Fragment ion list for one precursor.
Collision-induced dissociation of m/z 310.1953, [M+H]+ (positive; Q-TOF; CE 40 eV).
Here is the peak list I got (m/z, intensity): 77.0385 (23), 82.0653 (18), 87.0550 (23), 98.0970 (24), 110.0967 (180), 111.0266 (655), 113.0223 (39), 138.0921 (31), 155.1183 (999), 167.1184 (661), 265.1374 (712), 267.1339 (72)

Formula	C16H27N3OS
Groups	amide; tertiary amine; piperidine; thiophene
Smiles	Cc1ccsc1CNC(=O)CN1CCC(CN(C)C)CC1
Name	2-{4-[(dimethylamino)methyl]piperidin-1-yl}-N-[(3-methylthiophen-2-yl)methyl]acetamide
